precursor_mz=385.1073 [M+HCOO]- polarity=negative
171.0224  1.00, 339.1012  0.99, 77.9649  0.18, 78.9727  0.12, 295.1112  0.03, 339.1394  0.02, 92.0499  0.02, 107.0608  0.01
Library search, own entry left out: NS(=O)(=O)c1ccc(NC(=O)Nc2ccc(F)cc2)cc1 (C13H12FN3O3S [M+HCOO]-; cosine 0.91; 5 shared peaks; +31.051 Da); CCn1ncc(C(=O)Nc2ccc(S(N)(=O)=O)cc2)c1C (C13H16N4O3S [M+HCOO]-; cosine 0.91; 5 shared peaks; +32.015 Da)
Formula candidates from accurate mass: C15H20N2O5S (-0.6 ppm), C12H18F2N2O7 (+2.6 ppm), C15H18ClFN4O2 (-3.3 ppm), C17H21ClO5 (+4.0 ppm); 41 CHNOPSFCl formulas within 5 ppm
Elemental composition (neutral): C15H20N2O5S
Formula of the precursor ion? C16H21N2O7S-
Major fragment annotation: 339.1012 C15H19N2O5S-; 78.9727 HNO2S-; 77.9649 NO2S-
Structure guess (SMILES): c1(NC(=O)CCC2CC(C)(C)OC2=O)ccc(S(N)(=O)=O)cc1
Instrument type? Orbitrap ID-X
Energy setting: stepped or merged NCE 15/20/60
